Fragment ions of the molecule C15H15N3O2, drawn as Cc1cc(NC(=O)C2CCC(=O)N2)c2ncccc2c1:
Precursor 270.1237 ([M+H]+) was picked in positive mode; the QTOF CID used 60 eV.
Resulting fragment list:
84.045 ... 36 C4H6NO+
115.055 ... 15
116.052 ... 8
117.058 ... 20
132.081 ... 2
141.057 ... 13 C10H7N+
142.065 ... 21 C10H8N+
144.069 ... 100 C9H8N2+
157.077 ... 5 C10H9N2+
158.084 ... 7 C10H10N2+
159.092 ... 40 C10H11N2+
168.069 ... 8 C11H8N2+
169.076 ... 17 C11H9N2+
CCS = 163.0
